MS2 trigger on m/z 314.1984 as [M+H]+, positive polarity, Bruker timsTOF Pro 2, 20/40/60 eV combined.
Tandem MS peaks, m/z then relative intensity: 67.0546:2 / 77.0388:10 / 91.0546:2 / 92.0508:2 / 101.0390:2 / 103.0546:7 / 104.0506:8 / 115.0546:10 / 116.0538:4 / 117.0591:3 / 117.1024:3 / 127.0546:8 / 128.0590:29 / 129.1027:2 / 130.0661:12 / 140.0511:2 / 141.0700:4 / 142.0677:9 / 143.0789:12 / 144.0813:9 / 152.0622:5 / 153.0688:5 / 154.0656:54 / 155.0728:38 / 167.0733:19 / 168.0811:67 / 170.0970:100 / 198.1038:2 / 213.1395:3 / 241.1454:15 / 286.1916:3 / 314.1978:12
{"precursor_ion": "C17H24N5O+", "fragments": "241.1454 C14H17N4+; 77.0388 C6H5+", "diagnostic_ions": "77.0388 = phenyl", "formula": "C17H23N5O", "rdbe": "9", "groups": "amide; secondary amine; benzene ring", "smiles": "CNC(=O)CC(C)NCc1nnn(-c2ccccc2)c1C1CC1"}
